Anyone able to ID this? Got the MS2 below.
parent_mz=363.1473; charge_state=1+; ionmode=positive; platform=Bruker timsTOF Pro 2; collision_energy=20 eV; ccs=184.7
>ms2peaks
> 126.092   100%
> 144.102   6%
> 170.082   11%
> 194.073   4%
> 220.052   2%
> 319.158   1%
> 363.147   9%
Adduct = [M+H]+
Formula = C17H19FN4O4
Smiles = c1cc(F)cc(-c2noc(CNC(=O)N3CCCC(CC(=O)O)C3)n2)c1
